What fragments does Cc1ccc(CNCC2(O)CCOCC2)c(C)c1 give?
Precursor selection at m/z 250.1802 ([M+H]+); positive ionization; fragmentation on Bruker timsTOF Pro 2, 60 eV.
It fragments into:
Dominant [30-100%]: 77.0391 [C6H5+]	91.0546 [C7H7+]	104.0623 [C8H8+]	119.0859 [C9H11+]
Intermediate [5-30%]: 78.0467 [C6H6+]	79.0546 [C6H7+]	93.0704 [C7H9+]	103.0547 [C8H7+]	115.0547 [C9H7+]	117.0704 [C9H9+]
Minor [0-5%]: 65.0391 [C5H5+]
